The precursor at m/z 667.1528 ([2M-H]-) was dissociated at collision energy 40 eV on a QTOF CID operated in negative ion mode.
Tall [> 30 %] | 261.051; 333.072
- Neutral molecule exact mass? 334.0799
- Give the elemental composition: C13H16F2N2O4S
